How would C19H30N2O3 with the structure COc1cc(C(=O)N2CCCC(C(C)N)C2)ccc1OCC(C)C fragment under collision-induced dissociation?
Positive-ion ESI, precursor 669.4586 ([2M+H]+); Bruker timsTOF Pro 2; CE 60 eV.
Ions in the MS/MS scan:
112.1139 ... 2% (C7H14N+)
151.0396 ... 94% (C8H7O3+)
153.0436 ... 2%
207.1024 ... 100% (C12H15O3+)
208.1002 ... 2%
318.2065 ... 6% (C19H28NO3+)
